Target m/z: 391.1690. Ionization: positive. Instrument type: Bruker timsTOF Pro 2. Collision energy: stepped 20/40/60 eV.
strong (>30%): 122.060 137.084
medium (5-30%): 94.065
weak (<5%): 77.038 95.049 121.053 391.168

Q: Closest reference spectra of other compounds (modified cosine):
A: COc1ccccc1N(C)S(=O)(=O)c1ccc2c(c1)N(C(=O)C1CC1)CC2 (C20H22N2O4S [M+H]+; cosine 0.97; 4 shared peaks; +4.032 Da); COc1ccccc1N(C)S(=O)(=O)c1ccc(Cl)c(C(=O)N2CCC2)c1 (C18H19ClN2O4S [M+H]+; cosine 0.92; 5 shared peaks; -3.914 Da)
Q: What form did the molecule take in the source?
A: [M+H]+
Q: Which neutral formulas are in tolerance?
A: C20H26N2O4S (+1.0 ppm), C10H27FN8O3S2 (-3.7 ppm), C17H25ClF2N4O2 (-4.3 ppm), C13H27FN2O10 (-8.3 ppm), C15H30ClF2N2O3P (-8.6 ppm); 116 CHNOPSFCl formulas within 10 ppm
Q: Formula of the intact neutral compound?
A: C20H26N2O4S
Q: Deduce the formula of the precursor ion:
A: C20H27N2O4S+
Q: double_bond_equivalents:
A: 9
Q: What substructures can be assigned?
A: amide; methoxy; aniline nitrogen; sulfonamide; benzene ring
Q: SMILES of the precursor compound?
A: CCC(C)(C)NC(=O)c1ccc(S(=O)(=O)N(C)c2ccccc2OC)cc1
